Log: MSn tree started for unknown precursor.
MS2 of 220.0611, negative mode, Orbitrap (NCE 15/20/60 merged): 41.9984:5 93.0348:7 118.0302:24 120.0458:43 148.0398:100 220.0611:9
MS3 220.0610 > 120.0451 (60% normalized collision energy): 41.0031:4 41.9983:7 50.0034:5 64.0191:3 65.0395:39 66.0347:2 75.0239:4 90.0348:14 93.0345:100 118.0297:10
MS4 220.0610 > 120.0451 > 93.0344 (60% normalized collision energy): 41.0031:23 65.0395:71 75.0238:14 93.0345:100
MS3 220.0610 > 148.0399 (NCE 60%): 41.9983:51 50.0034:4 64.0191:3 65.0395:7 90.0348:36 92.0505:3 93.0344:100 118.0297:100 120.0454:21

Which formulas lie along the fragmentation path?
C11H10NO4- -(C4H4O3)-> C7H6NO- -(CHN)-> C6H5O-
C11H10NO4- -(C3H4O2)-> C8H6NO2-
1. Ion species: [M-H]-
2. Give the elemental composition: C11H11NO4
3. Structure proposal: O=C(O)CCN1C(=O)COc2ccccc21
